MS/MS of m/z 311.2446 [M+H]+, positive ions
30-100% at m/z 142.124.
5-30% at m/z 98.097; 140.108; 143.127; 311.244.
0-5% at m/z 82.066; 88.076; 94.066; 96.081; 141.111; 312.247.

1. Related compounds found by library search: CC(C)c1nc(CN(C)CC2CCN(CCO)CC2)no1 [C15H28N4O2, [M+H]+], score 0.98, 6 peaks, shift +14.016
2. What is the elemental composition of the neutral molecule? C16H30N4O2
3. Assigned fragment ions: 142.124 C8H16NO+, 140.108 C8H14NO+, 98.097 C6H12N+
4. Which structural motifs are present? alcohol; tertiary amine; piperidine
5. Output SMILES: CN(Cc1noc(C(C)(C)C)n1)CC1CCN(CCO)CC1
6. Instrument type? Bruker timsTOF Pro 2
7. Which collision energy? 20/40/60 eV combined
8. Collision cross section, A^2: 173.8
